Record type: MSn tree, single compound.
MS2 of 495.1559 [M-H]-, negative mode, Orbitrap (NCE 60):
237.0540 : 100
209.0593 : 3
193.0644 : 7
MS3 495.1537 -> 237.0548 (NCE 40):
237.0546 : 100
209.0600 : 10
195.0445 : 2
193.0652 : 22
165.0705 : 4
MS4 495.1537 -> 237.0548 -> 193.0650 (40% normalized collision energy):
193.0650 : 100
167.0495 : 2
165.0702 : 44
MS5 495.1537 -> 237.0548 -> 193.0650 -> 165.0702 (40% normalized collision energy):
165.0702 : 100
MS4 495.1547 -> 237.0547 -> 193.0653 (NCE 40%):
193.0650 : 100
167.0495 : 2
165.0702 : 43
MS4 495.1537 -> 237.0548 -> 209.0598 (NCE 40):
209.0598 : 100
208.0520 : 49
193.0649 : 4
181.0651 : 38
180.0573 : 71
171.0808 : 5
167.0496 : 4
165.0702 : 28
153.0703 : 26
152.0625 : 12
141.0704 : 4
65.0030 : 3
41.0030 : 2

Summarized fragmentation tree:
C29H23N2O6- -(C14H14N2O3)-> C15H9O3- -(CO2)-> C14H9O- -(CO)-> C13H9-
C29H23N2O6- -(C14H14N2O3)-> C15H9O3- -(CO)-> C14H9O2-
What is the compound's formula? C29H24N2O6. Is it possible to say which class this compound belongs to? Neoflavonoids. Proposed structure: CC(Oc1ccc2c(-c3ccccc3)cc(=O)oc2c1)C(=O)NC(Cc1c[nH]c2ccccc12)C(=O)O. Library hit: EiM07-19711.
